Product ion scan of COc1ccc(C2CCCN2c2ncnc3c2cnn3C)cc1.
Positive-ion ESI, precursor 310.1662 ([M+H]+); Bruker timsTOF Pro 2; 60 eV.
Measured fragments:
strong (>30%): 91.055 [C7H7+] 103.055 [C8H7+] 121.066 [C8H9O+] 128.063 [C10H8+] 129.070 [C10H9+] 131.050 [C9H7O+] 133.053 [C6H5N4+] 146.074
medium (5-30%): 77.039 [C6H5+] 115.055 [C9H7+] 127.055 [C10H7+] 145.066 [C10H9O+]
